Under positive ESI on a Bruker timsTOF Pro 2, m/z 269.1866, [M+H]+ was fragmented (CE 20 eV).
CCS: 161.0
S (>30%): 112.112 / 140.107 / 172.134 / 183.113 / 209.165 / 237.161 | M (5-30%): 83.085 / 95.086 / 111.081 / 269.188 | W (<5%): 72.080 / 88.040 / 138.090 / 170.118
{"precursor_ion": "C14H25N2O3+", "formula": "C14H24N2O3", "rdbe": "4", "groups": "ester; methoxy; urea", "smiles": "C=CC(C)NC(=O)NCC1(C(=O)OC)CCCCC1"}
